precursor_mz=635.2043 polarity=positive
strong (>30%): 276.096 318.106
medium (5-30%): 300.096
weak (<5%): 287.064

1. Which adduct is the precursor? [2M+H]+
2. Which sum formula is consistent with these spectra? C13H14F3N3O3
3. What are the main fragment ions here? 318.106 C13H15F3N3O3+, 300.096 C13H13F3N3O2+, 287.064 C12H10F3N2O3+, 276.096 C11H13F3N3O2+
4. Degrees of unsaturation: 7
5. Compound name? rac-(1R,6S)-3-methyl-9-[5-(trifluoromethyl)-1,3-oxazole-4-carbonyl]-3,9-diazabicyclo[4.2.1]nonan-4-one
6. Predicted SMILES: CN1CC2CCC(CC1=O)N2C(=O)c1ncoc1C(F)(F)F
7. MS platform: Bruker timsTOF Pro 2
8. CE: 40 eV
9. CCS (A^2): 223.4
